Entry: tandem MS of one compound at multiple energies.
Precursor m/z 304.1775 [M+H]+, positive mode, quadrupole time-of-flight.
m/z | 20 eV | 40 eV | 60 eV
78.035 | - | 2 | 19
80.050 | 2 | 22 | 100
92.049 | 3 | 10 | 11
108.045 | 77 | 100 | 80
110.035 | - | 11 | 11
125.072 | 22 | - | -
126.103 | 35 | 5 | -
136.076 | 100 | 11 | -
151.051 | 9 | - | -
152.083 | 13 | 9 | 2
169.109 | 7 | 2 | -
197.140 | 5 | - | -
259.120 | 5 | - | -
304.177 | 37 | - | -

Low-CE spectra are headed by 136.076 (C8H10NO+); high-CE spectra are headed by 80.050 (C5H6N+).
Q: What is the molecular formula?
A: C15H21N5O2
Q: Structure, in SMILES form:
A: C(C)Oc1ncccc1CNC(=O)Nc1cnn(CCC)c1
